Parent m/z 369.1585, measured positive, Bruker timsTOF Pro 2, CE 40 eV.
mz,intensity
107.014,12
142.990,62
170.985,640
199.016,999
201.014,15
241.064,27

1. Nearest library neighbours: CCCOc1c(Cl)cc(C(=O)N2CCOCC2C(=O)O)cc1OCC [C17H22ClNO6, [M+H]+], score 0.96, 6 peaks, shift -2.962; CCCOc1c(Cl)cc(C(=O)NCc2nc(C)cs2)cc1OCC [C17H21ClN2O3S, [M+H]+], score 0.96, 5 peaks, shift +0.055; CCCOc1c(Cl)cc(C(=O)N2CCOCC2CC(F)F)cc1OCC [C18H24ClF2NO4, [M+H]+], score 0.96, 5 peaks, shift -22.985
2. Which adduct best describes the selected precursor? [M+H]+
3. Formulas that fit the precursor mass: C11H24F4N4O3S (+1.9 ppm), C18H25ClN2O4 (+2.5 ppm), C16H21F5N2O2 (-3.0 ppm), C9H24F3N6O4P (-9.9 ppm); 82 CHNOPSFCl formulas within 10 ppm
4. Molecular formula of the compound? C18H25ClN2O4
5. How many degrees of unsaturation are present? 7
6. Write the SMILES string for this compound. CCCOc1c(Cl)cc(C(=O)N2CCC(C)(C(N)=O)C2)cc1OCC
